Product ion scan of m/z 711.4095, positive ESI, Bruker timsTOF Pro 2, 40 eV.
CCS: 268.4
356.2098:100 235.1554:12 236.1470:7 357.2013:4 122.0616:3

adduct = [2M+H]+
formula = C19H25N5O2
smiles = CCc1[nH]ccc1C(=O)N1CCC(c2cc(O)nc(N3CCCC3)n2)C1
